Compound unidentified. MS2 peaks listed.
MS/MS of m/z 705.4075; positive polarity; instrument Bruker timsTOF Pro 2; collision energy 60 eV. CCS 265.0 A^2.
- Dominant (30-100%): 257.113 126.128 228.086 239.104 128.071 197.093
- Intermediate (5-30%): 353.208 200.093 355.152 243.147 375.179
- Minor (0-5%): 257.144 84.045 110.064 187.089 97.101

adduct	[2M+H]+
formula	C18H28N2O5
smiles	O1CCN(C(=O)C2CC(=O)N(C3CCCCCC3)C2)CC1CC(=O)O
